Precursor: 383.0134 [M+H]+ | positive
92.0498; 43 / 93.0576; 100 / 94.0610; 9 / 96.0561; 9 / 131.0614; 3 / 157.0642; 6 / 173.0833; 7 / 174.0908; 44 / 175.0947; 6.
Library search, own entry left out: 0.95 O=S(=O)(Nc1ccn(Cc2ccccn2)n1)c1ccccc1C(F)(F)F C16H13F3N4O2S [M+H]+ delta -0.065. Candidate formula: C15H12Cl2N4O2S. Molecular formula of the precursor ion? C15H13Cl2N4O2S+. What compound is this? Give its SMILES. O=S(=O)(Nc1ccn(Cc2ccccn2)n1)c1cc(Cl)cc(Cl)c1. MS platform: Bruker timsTOF Pro 2. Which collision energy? 40 eV. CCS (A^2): 183.2.
